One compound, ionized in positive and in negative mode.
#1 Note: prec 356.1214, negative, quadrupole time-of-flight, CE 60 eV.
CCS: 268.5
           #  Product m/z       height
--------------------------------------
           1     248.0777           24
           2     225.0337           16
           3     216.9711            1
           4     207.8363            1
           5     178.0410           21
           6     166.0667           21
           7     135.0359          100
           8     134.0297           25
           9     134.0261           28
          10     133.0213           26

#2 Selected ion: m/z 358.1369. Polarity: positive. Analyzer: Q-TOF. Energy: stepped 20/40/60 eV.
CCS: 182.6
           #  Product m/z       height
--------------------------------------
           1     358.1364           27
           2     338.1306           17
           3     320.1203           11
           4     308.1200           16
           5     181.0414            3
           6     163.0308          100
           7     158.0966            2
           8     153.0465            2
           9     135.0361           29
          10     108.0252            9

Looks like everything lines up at 357.1287 from 356.1214 as [M-H]-, 357.1296 from 358.1369 as [M+H]+ neutral.
Question: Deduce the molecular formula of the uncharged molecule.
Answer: C19H17F2N3O2
Question: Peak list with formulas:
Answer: from the [M-H]- precursor, 248.0777 C13H10F2N2O-; 166.0667 C12H8N-; 135.0359 C7H4FN2-
Question: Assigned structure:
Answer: C1(c2ccccc2)CN(C(=O)c2cc(F)cc3[nH]cnc23)CC1(F)CO
